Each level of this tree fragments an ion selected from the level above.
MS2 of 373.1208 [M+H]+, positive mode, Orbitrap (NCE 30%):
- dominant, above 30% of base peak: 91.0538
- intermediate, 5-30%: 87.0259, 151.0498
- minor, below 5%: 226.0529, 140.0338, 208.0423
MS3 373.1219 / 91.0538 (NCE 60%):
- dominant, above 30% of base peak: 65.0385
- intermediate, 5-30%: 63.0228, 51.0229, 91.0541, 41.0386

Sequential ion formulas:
C19H21N2O4S+, minus C12H14N2O4S gives C7H7+
formula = C19H20N2O4S
smiles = O=C(CNC(=O)c1cccnc1OC1CCSC1)OCc1ccccc1
